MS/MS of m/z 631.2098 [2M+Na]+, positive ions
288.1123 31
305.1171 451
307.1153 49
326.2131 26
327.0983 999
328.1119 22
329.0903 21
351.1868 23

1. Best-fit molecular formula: C12H20N2O5S
2. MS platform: Bruker timsTOF Pro 2
3. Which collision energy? 20/40/60 eV combined
4. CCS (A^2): 227.4
